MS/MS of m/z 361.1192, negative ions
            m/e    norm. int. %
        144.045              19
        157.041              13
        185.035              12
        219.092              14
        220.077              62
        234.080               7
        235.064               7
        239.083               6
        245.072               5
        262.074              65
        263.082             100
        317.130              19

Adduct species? [M-H]-. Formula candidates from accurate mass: C21H18N2O4 (-0.5 ppm), C8H21Cl2FN10O (+1.1 ppm), C11H19FN8O3S (-5.5 ppm), C14H23N2O7P (+6.0 ppm); 106 CHNOPSFCl formulas within 10 ppm. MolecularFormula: C21H18N2O4. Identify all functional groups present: carboxylic acid; amide; benzene ring; pyrrolidine. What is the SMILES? O=C(O)C1CCN(C(=O)c2ccccc2-c2ncc(-c3ccccc3)o2)C1. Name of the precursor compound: 1-[2-(5-phenyl-1,3-oxazol-2-yl)benzoyl]pyrrolidine-3-carboxylic acid. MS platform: Bruker timsTOF Pro 2. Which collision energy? 40 eV. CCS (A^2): 196.8.
